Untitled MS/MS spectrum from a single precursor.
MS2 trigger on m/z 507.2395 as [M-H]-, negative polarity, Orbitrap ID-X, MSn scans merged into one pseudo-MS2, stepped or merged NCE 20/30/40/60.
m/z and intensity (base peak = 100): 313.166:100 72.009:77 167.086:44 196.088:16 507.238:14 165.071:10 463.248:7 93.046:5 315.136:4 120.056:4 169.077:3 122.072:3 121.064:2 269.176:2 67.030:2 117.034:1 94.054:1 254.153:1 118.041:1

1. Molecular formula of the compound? C31H32N4O3
2. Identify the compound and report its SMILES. CN(C)c1ccc(Cn2cnc3c2CC(C(=O)O)N(C(=O)C(c2ccccc2)c2ccccc2)C3)cc1C
